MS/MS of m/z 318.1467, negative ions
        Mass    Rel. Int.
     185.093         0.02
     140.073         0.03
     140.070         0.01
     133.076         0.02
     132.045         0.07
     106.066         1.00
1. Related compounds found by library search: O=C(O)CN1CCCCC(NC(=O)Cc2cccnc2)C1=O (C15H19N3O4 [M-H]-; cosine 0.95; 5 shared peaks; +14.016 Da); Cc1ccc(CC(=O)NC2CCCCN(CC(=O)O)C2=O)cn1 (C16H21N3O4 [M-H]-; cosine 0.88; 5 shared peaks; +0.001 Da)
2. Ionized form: [M-H]-
3. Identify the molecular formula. C16H21N3O4
4. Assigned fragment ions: 132.045 C8H6NO-; 106.066 C7H8N-
5. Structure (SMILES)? c1cc(C)c(CC(=O)NC2CCCCN(CC(=O)O)C2=O)cn1
6. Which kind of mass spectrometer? Bruker timsTOF Pro 2
7. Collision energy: 40 eV
8. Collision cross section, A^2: 174.8
